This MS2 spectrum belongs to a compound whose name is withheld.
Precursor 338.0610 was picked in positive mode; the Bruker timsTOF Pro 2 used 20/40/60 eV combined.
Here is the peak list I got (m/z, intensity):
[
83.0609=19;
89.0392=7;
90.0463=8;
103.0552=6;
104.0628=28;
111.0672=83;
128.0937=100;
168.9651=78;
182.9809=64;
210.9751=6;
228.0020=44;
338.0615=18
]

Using [M+H]+, the arithmetic 338.0610 - 1.0073 gives 337.0537 Da for M.
Allowing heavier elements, C13H16BrN5O fits at -0.3 ppm (RDBE 8).
The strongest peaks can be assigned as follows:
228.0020 C9H11BrNO+, loss of C4H6N4
182.9809 C8H8Br+, loss of C5H9N5O
168.9651 C7H6Br+, loss of C6H11N5O
128.0937 C4H10N5+, loss of C9H7BrO
111.0672 C4H7N4+, loss of C9H10BrNO
104.0628 C8H8+, loss of C5H9BrN5O
103.0552 C8H7+, loss of C5H10BrN5O
90.0463 C7H6+, loss of C6H11BrN5O
89.0392 C7H5+, loss of C6H12BrN5O
Compound: CC(C)(NC(=O)CCc1ccc(Br)cc1)c1nnn[nH]1; Formula: C13H16BrN5O
